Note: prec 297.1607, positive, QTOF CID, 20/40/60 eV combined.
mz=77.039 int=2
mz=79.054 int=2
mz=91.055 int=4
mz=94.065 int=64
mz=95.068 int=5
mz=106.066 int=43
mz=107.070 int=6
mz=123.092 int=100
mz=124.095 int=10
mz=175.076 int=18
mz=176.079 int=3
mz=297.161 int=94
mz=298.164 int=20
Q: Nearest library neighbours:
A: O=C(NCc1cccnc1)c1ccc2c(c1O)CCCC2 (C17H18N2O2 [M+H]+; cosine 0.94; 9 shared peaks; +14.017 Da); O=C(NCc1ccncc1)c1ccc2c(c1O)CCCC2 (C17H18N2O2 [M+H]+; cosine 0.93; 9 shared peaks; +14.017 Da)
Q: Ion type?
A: [M+H]+
Q: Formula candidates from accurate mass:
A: C9H22FN6O2P (+2.8 ppm), C18H20N2O2 (+3.2 ppm), C13H26FO4P (-6.2 ppm); 24 CHNOPSFCl formulas within 10 ppm
Q: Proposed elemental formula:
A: C18H20N2O2
Q: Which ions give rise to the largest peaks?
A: 175.076 C11H11O2+, 123.092 C7H11N2+, 106.066 C7H8N+, 94.065 C6H8N+, 91.055 C7H7+
Q: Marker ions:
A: 91.055 = benzyl/tropylium; 77.039 = phenyl
Q: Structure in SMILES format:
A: Cc1cnccc1CNC(=O)c1ccc2c(c1O)CCCC2
